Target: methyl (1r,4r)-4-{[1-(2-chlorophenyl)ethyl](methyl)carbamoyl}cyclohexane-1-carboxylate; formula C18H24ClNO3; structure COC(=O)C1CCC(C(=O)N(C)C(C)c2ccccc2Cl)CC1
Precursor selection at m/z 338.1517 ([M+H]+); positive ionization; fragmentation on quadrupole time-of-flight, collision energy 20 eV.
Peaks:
139.0317	40
140.1080	6
182.1183	6
200.1288	100
338.1527	42
CCS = 180.3
